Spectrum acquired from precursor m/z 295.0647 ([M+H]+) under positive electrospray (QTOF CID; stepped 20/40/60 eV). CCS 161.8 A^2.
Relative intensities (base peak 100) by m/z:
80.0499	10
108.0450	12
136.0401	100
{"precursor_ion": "C14H13ClFN2O2+", "fragments": "136.0401 C7H6NO2+; 80.0499 C5H6N+", "formula": "C14H12ClFN2O2", "smiles": "Cc1ccc(C(=O)N(C)c2ccc(F)c(Cl)c2)c(=O)[nH]1", "name": "N-(3-chloro-4-fluorophenyl)-N,6-dimethyl-2-oxo-1,2-dihydropyridine-3-carboxamide"}
